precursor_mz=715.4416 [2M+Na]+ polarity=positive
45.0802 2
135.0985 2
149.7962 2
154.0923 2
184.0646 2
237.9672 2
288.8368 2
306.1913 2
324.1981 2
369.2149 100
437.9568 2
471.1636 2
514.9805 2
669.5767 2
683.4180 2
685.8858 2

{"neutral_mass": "346.2256", "formula": "C20H30N2O3", "precursor_ion": "C40H60N4NaO6+", "smiles": "OC1CCC(N(CC(=O)NC(C)C2CC2)Cc2cccc(O)c2)CC1", "instrument": "Bruker timsTOF Pro 2", "collision_energy": "20/40/60 eV combined", "ccs": "262.6"}
